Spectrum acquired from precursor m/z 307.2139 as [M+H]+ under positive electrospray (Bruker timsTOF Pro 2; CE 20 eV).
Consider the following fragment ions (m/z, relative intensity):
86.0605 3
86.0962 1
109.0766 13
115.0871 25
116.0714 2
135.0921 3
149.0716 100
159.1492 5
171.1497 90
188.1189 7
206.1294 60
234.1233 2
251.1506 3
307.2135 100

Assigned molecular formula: C16H26N4O2
Report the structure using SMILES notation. Cc1cccc(NC(=O)CN(C)C(C)C(=O)NC(C)(C)C)n1
